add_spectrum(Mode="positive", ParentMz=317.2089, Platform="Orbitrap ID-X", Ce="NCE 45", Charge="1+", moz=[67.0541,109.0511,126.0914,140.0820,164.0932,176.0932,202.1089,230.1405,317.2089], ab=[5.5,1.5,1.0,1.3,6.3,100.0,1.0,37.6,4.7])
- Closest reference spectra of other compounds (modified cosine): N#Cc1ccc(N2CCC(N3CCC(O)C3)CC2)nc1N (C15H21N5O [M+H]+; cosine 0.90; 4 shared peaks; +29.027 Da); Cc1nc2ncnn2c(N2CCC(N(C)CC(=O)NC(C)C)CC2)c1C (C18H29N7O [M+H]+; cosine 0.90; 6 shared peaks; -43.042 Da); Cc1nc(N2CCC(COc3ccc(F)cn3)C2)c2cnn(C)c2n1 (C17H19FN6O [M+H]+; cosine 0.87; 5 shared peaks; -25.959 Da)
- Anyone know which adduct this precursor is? [M+H]+
- Give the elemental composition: C16H24N6O
- Elemental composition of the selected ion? C16H25N6O+
- Can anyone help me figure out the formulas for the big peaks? 230.1405 C12H16N5+; 176.0932 C8H10N5+; 164.0932 C7H10N5+; 67.0541 C5H7+
- Tentative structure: Cc1nc2ncnn2c(N2CCC(N3CCC(O)C3)CC2)c1C
